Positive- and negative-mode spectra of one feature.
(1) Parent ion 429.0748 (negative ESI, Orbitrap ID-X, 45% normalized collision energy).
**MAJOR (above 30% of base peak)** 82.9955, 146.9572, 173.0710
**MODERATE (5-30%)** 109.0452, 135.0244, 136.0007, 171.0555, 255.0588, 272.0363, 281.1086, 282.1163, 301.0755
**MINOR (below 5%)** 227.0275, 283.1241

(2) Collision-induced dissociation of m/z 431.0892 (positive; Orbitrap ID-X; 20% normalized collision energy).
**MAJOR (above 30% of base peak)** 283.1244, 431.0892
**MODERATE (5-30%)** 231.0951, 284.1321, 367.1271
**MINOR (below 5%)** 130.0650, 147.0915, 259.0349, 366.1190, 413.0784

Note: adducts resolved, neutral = 430.0821 from 429.0748 as [M-H]-, 430.0819 from 431.0892 as [M+H]+.
- So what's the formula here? C21H19FN2O3S2
- What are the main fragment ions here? from the [M+H]+ precursor, 284.1321 C17H17FN2O+; 283.1244 C17H16FN2O+
- Elucidated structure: O=C(Cc1ccc(F)cc1)Nc1ccc2c(c1)N(S(=O)(=O)c1cccs1)CCC2
